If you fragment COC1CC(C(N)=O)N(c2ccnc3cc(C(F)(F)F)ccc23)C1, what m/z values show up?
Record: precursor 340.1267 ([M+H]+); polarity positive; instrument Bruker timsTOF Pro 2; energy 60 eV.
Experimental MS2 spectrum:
Tall (>30%) at m/z 211.061; 237.064.
Medium (5-30%) at m/z 169.077; 197.045; 213.064; 224.058; 225.064; 265.094.
Short (<5%) at m/z 156.069; 236.058; 239.077; 263.080.
